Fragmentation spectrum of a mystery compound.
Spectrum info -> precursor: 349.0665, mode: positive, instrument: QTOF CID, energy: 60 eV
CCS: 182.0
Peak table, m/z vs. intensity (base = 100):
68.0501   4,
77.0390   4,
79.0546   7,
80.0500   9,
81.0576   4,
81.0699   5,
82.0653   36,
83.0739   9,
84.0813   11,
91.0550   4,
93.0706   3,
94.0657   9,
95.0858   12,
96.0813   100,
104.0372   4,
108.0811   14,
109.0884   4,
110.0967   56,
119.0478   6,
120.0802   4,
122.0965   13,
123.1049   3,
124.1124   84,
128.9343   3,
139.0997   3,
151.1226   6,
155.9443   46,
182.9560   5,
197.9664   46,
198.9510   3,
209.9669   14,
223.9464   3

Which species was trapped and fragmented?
[M+H]+
How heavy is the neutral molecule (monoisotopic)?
348.0586
Formula, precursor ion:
C15H18BrN4O+
Give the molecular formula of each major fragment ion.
197.9664 C6H5BrN3+; 155.9443 C5H3BrN+; 124.1124 C8H14N+; 110.0967 C7H12N+; 96.0813 C6H10N+
Suggest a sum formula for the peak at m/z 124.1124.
C8H14N+
Which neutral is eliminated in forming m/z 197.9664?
C9H13NO
Which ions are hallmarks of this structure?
84.0813 = tetrahydropyridinium (piperidine type)
What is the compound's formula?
C15H17BrN4O
Unsaturation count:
9
Does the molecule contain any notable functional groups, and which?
tertiary amine; pyridine; piperidine; aryl bromide
What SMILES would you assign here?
Brc1cncc(-c2noc(C34CCCN(CCC3)C4)n2)c1
Putative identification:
5-[3-(5-bromopyridin-3-yl)-1,2,4-oxadiazol-5-yl]-1-azabicyclo[3.3.1]nonane
